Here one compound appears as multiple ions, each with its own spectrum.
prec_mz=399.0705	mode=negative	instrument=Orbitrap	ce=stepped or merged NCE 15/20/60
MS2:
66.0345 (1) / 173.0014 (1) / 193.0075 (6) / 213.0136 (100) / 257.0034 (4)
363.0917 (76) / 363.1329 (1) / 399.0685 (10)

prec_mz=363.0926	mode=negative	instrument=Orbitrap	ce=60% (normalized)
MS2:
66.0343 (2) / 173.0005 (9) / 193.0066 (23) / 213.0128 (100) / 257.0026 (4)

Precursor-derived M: 364.1011 from 399.0705 as [M+Cl]-; 364.0999 from 363.0926 as [M-H]-.
Question: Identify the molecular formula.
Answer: C16H14F6N2O
Question: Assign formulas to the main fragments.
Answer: from the [M+Cl]- precursor, 213.0136 C8H3F6-, 193.0075 C8H2F5-
Question: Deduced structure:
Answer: O=C(NCCCn1cccc1)c1cc(C(F)(F)F)cc(C(F)(F)F)c1
